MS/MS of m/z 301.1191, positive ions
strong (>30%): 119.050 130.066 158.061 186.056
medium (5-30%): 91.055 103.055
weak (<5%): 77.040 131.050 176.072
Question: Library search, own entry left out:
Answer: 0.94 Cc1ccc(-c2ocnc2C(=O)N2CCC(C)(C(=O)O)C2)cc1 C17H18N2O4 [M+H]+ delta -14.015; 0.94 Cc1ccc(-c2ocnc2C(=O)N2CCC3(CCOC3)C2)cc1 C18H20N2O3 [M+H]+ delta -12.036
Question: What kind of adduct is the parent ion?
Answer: [M+H]+
Question: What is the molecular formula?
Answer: C16H16N2O4
Question: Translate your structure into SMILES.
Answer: Cc1ccc(-c2ocnc2C(=O)N2CCC(C(=O)O)C2)cc1
Question: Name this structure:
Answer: 1-[5-(4-methylphenyl)-1,3-oxazole-4-carbonyl]pyrrolidine-3-carboxylic acid
Question: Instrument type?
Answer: Bruker timsTOF Pro 2
Question: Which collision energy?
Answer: 40 eV
Question: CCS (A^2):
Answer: 166.4
